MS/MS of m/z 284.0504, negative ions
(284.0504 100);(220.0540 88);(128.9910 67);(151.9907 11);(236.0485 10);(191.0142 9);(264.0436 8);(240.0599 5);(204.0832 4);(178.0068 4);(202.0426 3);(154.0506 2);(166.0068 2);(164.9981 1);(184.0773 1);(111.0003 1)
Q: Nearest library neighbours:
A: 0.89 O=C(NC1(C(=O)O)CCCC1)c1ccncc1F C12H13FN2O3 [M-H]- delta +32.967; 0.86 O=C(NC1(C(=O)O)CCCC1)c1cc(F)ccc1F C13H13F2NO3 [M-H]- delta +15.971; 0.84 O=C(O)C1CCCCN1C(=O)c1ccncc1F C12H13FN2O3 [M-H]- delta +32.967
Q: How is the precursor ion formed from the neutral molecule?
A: [M-H]-
Q: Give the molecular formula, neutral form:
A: C13H13ClFNO3
Q: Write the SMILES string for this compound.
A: O=C(NC1(C(=O)O)CCCC1)c1cc(Cl)ccc1F
Q: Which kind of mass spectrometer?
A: Bruker timsTOF Pro 2
Q: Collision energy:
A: stepped 20/40/60 eV
Q: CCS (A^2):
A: 165.7
